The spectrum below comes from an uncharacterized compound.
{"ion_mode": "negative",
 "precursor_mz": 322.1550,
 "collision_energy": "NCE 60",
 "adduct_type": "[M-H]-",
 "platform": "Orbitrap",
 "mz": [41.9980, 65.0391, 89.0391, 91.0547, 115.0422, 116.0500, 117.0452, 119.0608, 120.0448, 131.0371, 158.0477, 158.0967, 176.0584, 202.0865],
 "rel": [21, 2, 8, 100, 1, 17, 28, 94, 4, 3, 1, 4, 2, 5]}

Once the [M-H]- adduct is accounted for, M = 322.1550 + 1.0073 = 323.1623 Da.
Candidate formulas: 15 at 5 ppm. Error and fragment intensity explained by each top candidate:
C14H22ClN7 -0.8 ppm, 88%
C12H18FN9O +1.4 ppm, 98%
C19H21N3O2 -3.4 ppm, 100%
C15H17N9 +4.9 ppm, 88%
Tied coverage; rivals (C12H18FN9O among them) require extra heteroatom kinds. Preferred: C19H21N3O2, -3.4 ppm, RDBE 11.
MS2 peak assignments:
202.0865 C12H12NO2-, loss of C7H8N2
120.0448 C7H6NO-, loss of C12H14N2O
119.0608 C7H7N2-, loss of C12H13NO2
117.0452 C7H5N2-, loss of C12H15NO2
116.0500 C8H6N-, loss of C11H14N2O2
89.0391 C7H5-, loss of C12H15N3O2
41.9980 CNO-, loss of C18H20N2O; cyanate
Give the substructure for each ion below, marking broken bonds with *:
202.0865 *C(=O)C(NC(=O)c1ccccc1)C(C)C
120.0448 *NC(=O)c1ccccc1
119.0608 *NN=Cc1ccccc1
117.0452 *NN=Cc1ccccc1
We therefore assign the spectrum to CC(C)C(NC(=O)c1ccccc1)C(=O)NN=Cc1ccccc1, a compound of formula C19H21N3O2.
